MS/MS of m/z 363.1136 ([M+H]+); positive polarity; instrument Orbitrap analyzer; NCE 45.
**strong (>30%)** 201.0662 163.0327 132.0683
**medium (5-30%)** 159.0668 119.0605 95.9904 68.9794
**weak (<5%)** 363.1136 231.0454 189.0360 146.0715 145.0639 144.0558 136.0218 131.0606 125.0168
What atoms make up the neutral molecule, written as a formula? C17H14N8S. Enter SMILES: S(c1ccc2nn(C)cc2c1)c1nnc2ccc(-c3cnn(C)c3)nn12. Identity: c-Met inhibitor 1.
